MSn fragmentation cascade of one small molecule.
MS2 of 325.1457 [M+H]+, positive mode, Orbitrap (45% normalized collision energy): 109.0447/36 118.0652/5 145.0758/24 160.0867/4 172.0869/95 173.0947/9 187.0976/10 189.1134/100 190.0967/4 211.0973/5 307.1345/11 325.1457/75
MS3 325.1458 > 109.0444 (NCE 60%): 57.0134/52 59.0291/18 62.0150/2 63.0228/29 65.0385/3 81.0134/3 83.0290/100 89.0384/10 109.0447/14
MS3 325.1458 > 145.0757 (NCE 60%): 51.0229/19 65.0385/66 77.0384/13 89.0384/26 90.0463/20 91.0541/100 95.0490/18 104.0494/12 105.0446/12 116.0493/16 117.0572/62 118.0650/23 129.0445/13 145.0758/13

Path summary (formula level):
C18H18FN4O+ -(C11H12N4O)-> C7H6F+
1. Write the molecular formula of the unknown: C18H17FN4O
2. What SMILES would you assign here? Cn1nccc1-c1cncc(CNC(=O)Cc2ccc(F)cc2)c1
